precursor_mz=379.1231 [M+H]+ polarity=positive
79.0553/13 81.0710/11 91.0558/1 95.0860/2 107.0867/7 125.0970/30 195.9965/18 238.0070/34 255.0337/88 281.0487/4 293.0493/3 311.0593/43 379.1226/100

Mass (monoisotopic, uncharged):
378.1146
Which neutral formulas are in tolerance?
C19H20ClFN2O3 (+3.1 ppm), C14H25F3O4S2 (+3.1 ppm), C13H15FN10OS (+6.1 ppm); 141 CHNOPSFCl formulas within 10 ppm
Which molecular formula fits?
C19H20ClFN2O3
Parent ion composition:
C19H21ClFN2O3+
Exercise: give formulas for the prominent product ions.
311.0593 C14H13ClFN2O3+; 255.0337 C11H9ClFN2O2+; 238.0070 C11H6ClFNO2+
Groups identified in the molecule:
amide, benzene ring, aryl fluoride, aryl chloride
Compound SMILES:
O1CCC(NC(=O)c2c(-c3c(F)cccc3Cl)noc2C)CC12CCC2
MS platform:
Bruker timsTOF Pro 2
Which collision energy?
20 eV
CCS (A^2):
182.5
